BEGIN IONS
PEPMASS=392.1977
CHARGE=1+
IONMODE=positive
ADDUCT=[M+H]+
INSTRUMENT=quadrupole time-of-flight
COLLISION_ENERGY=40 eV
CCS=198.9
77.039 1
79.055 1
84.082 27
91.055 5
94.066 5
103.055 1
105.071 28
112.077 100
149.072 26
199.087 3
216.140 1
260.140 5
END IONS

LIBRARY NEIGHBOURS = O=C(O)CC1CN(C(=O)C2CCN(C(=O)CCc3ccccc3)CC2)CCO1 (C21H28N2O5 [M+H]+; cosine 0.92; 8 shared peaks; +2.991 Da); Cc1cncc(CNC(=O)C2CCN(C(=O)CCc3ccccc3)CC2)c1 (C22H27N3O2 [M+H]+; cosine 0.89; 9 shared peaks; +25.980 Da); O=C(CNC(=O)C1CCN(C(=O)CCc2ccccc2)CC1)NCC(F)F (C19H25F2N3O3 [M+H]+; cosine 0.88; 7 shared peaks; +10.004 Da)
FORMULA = C23H25N3O3
PRECURSOR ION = C23H26N3O3+
FRAGMENTS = 260.140 C14H18N3O2+; 149.072 C8H9N2O+; 112.077 C6H10NO+; 105.071 C8H9+; 94.066 C6H8N+; 91.055 C7H7+; 84.082 C5H10N+
DIAGNOSTIC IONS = 91.055 = benzyl/tropylium, 84.082 = tetrahydropyridinium (piperidine type)
SMILES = Cc1nc2ccc(NC(=O)C3CCN(C(=O)CCc4ccccc4)CC3)cc2o1
